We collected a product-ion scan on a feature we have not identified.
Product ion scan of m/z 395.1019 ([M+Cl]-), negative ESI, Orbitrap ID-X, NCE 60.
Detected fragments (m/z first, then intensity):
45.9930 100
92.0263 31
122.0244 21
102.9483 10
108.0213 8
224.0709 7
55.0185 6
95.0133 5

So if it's [M+Cl]-, the molecule itself is 395.1019 - 34.9694 = 360.1325 Da.
Even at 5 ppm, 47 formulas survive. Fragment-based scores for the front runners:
C11H20N8O4S -0.9 ppm, 95%
C18H20N2O6 +1.0 ppm, 95%
C19H16N6O2 -2.7 ppm, 95%
C13H21ClN6O4 +3.4 ppm, 95%
Peak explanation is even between C18H20N2O6 and C19H16N6O2. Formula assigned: C18H20N2O6 (+1.0 ppm, RDBE 10).
Fragment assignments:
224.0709 C14H10NO2-, loss of C4H10ClNO4
122.0244 C6H4NO2-, loss of C12H16ClNO4
95.0133 C5H3O2-, loss of C13H17ClN2O4
55.0185 C3H3O-, loss of C15H17ClN2O5
45.9930 NO2-, loss of C18H20ClNO4
Fragment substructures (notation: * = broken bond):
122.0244 *c1cccc([N+](=O)[O-])c1
95.0133 *C(C)=C(*)C(=O)OC
Compound: nitrendipine. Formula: C18H20N2O6. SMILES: CCOC(=O)C1=C(C)NC(C)=C(C(=O)OC)C1c1cccc([N+](=O)[O-])c1.
